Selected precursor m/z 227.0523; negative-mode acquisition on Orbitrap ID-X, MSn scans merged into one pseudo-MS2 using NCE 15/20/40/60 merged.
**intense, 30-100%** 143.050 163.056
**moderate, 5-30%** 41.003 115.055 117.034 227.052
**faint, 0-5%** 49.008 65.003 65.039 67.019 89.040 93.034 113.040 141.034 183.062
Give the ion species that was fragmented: [M-H]-
Formula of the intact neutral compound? C11H10F2O3
To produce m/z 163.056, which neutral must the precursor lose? CHFO2
SMILES: OC(=O)C1Cc2ccccc2OC1C(F)F
